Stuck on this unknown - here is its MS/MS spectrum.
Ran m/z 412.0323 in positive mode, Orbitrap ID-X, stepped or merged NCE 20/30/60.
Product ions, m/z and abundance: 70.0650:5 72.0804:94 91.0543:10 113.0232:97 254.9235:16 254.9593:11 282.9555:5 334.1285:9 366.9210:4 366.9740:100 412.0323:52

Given [M+H]+, one obtains M = 412.0323 - 1.0073 = 411.0250 Da.
Allowing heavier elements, C16H18BrN3O3S fits at -0.5 ppm (RDBE 9).
Candidate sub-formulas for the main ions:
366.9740 C14H12BrN2O3S+, loss of dimethylamine or ethylamine (C2H7N)
254.9593 C9H8BrN2S+, loss of C7H11NO3
254.9235 C8H4BrN2OS+, loss of C8H15NO2
113.0232 C5H5O3+, loss of C11H14BrN3S
72.0804 C4H10N+, loss of C12H9BrN2O3S
Fragment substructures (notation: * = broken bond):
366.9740 *CCN(C(=O)C1=COCCO1)c1nc2ccc(Br)cc2s1
254.9593 *CCN(*)c1nc2ccc(Br)cc2s1
254.9235 *C(=O)N(*)c1nc2ccc(Br)cc2s1
113.0232 *C(=O)C1=COCCO1
Hence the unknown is CN(C)CCN(C(=O)C1=COCCO1)c1nc2ccc(Br)cc2s1, corresponding to C16H18BrN3O3S.
